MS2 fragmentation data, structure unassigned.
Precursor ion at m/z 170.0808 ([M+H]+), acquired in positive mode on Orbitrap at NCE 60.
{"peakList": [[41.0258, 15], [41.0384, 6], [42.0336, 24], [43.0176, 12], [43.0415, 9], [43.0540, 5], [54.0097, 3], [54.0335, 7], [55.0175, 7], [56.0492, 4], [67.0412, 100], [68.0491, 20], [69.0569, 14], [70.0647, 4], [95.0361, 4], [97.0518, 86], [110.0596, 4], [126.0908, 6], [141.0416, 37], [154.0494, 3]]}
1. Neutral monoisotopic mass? 169.0739
2. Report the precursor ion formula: C8H12NO3+
3. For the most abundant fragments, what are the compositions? 141.0416 C6H7NO3+, 97.0518 C5H7NO+, 67.0412 C4H5N+
4. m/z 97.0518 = C5H7NO+
5. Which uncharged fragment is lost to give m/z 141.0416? C2H5
6. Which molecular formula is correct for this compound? C8H11NO3
7. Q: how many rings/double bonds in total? 4
8. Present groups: carboxylic acid
9. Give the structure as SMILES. CCCc1nc(C)c(C(=O)O)o1
